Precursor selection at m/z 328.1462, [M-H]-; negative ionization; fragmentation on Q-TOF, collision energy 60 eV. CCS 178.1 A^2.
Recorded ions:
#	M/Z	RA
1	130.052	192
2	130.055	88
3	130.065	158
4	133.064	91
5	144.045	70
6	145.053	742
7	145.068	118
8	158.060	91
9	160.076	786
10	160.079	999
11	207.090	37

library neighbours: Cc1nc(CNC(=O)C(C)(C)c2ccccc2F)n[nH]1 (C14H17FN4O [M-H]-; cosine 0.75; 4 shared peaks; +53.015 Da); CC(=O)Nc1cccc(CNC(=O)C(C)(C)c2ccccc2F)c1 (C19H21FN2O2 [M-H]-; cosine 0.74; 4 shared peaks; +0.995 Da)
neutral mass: 329.1540
candidate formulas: C18H20FN3O2 (-1.5 ppm), C11H20FN9S (-3.5 ppm), C17H25ClFNO2 (-7.0 ppm), C12H27NO7S (+8.1 ppm); 41 CHNOPSFCl formulas within 10 ppm
formula: C18H20FN3O2
fragments: 160.076 C10H10NO-, 145.053 C9H7NO-, 130.065 C9H8N-
smiles: CC(C)(C(=O)NCc1cccc(NC(N)=O)c1)c1ccccc1F
name: N-{[3-(carbamoylamino)phenyl]methyl}-2-(2-fluorophenyl)-2-methylpropanamide
